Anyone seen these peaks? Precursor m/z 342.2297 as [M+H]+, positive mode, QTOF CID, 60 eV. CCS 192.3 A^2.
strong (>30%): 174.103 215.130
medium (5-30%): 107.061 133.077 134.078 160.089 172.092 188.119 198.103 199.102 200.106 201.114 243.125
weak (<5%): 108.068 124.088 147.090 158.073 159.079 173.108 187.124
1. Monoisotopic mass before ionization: 341.2216
2. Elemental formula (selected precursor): C19H28N5O+
3. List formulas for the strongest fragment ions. 215.130 C12H15N4+, 188.119 C11H14N3+, 174.103 C10H12N3+
4. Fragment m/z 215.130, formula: C12H15N4+
5. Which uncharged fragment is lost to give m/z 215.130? C7H13NO
6. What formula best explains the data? C19H27N5O
7. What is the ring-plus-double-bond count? 9
8. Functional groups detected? amide; pyrazole; pyrimidine
9. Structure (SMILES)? CCC1(NC(=O)Cc2c(C)nn(-c3nc(C)cc(C)n3)c2C)CCC1
